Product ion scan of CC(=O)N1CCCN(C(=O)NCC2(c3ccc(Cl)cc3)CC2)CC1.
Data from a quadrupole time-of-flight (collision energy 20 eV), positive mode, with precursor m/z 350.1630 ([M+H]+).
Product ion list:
100.076 = 7 = C5H10NO+,
101.107 = 7 = C5H13N2+,
127.087 = 31 = C6H11N2O+,
143.118 = 100 = C7H15N2O+,
165.047 = 6 = C10H10Cl+,
169.098 = 22 = C8H13N2O2+,
186.124 = 11 = C8H16N3O2+,
350.164 = 21 = C18H25ClN3O2+
